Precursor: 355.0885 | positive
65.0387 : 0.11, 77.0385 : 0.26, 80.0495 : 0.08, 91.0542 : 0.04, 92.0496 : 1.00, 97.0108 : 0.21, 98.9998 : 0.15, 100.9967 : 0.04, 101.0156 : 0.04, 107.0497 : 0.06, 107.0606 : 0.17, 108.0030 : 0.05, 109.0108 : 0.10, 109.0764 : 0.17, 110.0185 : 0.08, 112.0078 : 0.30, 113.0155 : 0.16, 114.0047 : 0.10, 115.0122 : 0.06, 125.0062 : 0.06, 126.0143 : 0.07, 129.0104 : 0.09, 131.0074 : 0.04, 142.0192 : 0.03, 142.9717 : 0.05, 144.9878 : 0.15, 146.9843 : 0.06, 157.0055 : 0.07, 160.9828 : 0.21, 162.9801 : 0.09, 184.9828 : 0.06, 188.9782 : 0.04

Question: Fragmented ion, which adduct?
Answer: [M+H]+
Question: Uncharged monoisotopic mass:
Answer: 354.0805
Question: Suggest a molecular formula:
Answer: C16H19ClN2O3S
Question: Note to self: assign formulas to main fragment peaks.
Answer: 160.9828 C6H6ClOS+; 144.9878 C6H6ClS+; 113.0155 C6H6Cl+; 109.0764 C6H9N2+; 107.0606 C6H7N2+; 92.0496 C6H6N+; 80.0495 C5H6N+; 77.0385 C6H5+
Question: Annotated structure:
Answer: CCCOc1cc(C)c(Cl)cc1S(=O)(=O)NCc1ccccn1
Question: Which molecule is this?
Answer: 5-chloro-4-methyl-2-propoxy-N-[(pyridin-2-yl)methyl]benzene-1-sulfonamide
Question: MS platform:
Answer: Bruker timsTOF Pro 2
Question: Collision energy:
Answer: 60 eV
Question: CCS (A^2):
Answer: 184.4
